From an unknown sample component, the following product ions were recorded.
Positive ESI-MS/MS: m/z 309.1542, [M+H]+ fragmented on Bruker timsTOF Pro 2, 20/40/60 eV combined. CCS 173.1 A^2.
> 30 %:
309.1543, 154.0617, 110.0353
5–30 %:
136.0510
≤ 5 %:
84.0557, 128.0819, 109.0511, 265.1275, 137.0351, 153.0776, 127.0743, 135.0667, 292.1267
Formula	C12H19F3N4O2
Smiles	CC(C)(C)C(NC(=O)c1cnn(CCO)c1N)C(F)(F)F
